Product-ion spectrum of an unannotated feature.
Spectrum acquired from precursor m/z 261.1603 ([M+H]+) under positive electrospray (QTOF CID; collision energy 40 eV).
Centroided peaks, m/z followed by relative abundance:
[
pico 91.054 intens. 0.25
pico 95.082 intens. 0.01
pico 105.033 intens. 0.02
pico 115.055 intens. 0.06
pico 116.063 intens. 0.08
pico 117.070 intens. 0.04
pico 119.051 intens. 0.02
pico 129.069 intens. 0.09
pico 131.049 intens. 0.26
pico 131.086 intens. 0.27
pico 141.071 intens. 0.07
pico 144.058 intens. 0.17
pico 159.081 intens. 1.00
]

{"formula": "C15H20N2O2", "smiles": "N(C(=O)CN(C)C)C(C)c1oc2ccccc2c1C"}
